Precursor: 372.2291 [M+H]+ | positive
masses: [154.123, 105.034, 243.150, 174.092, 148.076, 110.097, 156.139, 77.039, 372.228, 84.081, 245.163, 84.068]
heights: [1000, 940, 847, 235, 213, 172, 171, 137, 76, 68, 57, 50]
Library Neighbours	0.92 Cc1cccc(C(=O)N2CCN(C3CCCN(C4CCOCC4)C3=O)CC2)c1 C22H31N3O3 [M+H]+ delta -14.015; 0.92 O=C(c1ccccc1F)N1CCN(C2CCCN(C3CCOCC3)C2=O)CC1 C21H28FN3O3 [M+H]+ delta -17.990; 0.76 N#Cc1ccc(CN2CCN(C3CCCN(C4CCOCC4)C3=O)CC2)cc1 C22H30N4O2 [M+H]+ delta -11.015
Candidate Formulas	C15H35Cl2N5O (-0.1 ppm), C21H29N3O3 (+2.5 ppm), C21H32ClF2N (+7.2 ppm); 42 CHNOPSFCl formulas within 10 ppm
Formula	C21H29N3O3
Smiles	O=C(c1ccccc1)N1CCN(C2CCCN(C3CCOCC3)C2=O)CC1
Instrument	Bruker timsTOF Pro 2
Collision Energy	40 eV
Ccs	198.4
